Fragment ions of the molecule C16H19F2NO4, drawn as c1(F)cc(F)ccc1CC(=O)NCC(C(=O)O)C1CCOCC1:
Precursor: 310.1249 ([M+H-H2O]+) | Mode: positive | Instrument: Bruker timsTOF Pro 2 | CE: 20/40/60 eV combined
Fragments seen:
67.0542	61	C5H7+
77.0391	47	C6H5+
79.0554	25
81.0697	33	C6H9+
91.0543	31	C7H7+
93.0696	56	C7H9+
95.0494	999	C6H7O+
95.0857	68	C7H11+
97.0647	115	C6H9O+
111.0797	29	C7H11O+
127.0372	132	C6H7O3+
138.0903	23	C8H12NO+
139.0756	533	C8H11O2+
172.0577	91	C8H8F2NO+
282.1299	22	C15H18F2NO2+
310.1233	23	C16H18F2NO3+
Ion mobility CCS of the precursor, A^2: 171.4
